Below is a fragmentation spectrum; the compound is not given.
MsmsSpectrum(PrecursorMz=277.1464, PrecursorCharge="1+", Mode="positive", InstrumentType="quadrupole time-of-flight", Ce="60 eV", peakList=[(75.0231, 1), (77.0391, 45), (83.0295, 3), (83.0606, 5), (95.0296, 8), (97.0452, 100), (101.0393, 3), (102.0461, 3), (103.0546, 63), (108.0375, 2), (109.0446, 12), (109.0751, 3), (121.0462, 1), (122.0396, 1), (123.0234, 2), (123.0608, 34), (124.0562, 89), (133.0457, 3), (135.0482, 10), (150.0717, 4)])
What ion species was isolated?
[M+H]+
Neutral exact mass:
276.1386
Formula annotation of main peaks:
135.0482 C8H6FN+; 124.0562 C7H7FN+; 123.0608 C8H8F+; 109.0446 C7H6F+; 97.0452 C6H6F+; 95.0296 C6H4F+; 83.0606 C4H7N2+; 77.0391 C6H5+
Propose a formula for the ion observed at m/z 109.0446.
C7H6F+
Best-fit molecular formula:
C14H17FN4O
Compute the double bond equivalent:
8
Assigned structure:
c1(C(NCCn2cc(C)cn2)C(N)=O)ccc(F)cc1
